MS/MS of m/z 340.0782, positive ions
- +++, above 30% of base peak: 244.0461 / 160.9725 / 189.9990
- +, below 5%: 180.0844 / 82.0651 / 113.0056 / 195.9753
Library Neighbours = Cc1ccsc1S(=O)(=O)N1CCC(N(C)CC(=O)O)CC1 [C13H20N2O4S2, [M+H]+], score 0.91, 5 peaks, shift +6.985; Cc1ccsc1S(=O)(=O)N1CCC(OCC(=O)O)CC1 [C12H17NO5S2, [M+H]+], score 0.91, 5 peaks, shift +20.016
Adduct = [M+H]+
Candidate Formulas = C14H17N3O3S2 (-0.6 ppm), C16H16Cl2FN3 (+1.2 ppm), C13H13N3O8 (+1.9 ppm), C14H20ClF2NS2 (+4.6 ppm); 46 CHNOPSFCl formulas within 5 ppm
Formula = C14H17N3O3S2
Groups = sulfonamide, piperidine, thiophene, pyrimidine
Smiles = Cc1ccc(S(=O)(=O)N2CCCC(Oc3ncccn3)C2)s1
Instrument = Orbitrap ID-X
Collision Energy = NCE 30%
